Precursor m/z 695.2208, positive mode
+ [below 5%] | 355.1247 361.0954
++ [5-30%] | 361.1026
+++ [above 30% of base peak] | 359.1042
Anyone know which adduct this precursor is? [2M+Na]+
Formula: C16H20N2O4S
Which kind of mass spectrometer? Bruker timsTOF Pro 2
Energy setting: stepped 20/40/60 eV
CCS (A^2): 249.3
